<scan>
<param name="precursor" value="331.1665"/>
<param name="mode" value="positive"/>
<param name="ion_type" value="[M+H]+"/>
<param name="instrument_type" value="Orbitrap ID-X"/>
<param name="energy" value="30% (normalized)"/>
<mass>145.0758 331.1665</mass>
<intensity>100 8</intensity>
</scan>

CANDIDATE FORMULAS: C19H18N6 (-0.2 ppm), C11H22N8O2S (+1.8 ppm), C16H27FN2S2 (-2.3 ppm); 25 CHNOPSFCl formulas within 5 ppm
FORMULA: C19H18N6
SMILES: Cc1ccc2nc(CNc3cc(-c4ccccn4)nc(C)n3)cn2c1
